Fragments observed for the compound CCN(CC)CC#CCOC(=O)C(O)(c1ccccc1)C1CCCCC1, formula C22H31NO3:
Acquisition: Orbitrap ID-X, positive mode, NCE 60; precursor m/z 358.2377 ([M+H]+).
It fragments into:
54.0336 28
58.0648 59
72.0804 100
79.0538 23
91.0538 22
105.0332 39
107.0488 26
142.1223 30
